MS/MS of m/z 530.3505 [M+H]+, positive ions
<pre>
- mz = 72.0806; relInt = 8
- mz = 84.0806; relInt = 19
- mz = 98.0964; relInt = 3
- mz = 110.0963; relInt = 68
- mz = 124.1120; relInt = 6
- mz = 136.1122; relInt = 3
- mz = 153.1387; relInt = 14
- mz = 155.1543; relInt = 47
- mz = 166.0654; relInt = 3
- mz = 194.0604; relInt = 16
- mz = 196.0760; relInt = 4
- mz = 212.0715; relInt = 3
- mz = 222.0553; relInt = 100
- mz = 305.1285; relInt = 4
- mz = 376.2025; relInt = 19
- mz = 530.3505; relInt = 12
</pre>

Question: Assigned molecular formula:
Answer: C32H43N5O2
Question: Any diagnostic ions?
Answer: 84.0806 = tetrahydropyridinium (piperidine type)
Question: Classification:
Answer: Benzenoids > Benzene and substituted derivatives > Benzoyl derivatives
Question: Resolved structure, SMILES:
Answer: C1(N2CCCC2)CCN(C(=O)c2ccc(C(=O)N3CCC(N4CCCC4)CC3)c(Nc3ccccc3)c2)CC1
Question: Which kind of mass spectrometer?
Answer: Orbitrap ID-X
Question: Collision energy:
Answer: merged NCE 20/45/60
